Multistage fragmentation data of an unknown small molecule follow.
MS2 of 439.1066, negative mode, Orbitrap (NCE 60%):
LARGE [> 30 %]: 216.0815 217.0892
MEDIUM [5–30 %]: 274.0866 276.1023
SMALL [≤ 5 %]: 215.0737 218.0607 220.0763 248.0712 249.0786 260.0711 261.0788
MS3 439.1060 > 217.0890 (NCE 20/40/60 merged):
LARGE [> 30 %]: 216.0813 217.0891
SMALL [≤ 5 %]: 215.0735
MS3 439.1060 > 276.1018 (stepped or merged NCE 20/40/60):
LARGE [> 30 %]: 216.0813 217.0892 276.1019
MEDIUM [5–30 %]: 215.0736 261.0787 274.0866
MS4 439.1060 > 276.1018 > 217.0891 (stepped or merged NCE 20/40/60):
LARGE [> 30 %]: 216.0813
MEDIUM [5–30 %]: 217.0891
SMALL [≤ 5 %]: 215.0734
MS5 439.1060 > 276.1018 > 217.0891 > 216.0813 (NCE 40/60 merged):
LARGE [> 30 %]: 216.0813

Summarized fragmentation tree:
C23H20ClN2O5- -(C7H9ClNO5)-> C16H11N-
Q: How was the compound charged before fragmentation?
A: [M-H]-
Q: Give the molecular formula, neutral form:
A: C23H21ClN2O5
Q: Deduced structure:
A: COC(=O)c1ccc(C2c3[nH]c4ccccc4c3CC(C(=O)OC)N2C(=O)CCl)cc1
Q: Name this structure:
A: RSL3
